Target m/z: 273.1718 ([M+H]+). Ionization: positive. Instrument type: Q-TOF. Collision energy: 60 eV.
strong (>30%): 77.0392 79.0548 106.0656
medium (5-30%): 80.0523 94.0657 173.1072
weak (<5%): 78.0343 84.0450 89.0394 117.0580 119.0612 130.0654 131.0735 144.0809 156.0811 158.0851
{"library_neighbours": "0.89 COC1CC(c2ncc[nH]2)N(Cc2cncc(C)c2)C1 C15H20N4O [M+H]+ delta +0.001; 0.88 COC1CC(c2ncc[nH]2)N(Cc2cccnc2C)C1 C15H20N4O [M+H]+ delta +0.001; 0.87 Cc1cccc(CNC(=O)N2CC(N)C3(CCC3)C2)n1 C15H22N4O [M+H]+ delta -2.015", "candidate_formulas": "C12H21FN4O2 (-1.2 ppm), C15H20N4O (+3.0 ppm), C9H22F2N4O3 (-5.4 ppm); 11 CHNOPSFCl formulas within 10 ppm", "formula": "C15H20N4O", "precursor_ion": "C15H21N4O+", "fragments": "106.0656 C7H8N+; 94.0657 C6H8N+; 77.0392 C6H5+", "rdbe": "8", "smiles": "c1cc(C)nc(CN2CC(OC)CC2c2ncc[nH]2)c1", "name": "2-{[(2S,4R)-2-(1H-imidazol-2-yl)-4-methoxypyrrolidin-1-yl]methyl}-6-methylpyridine"}
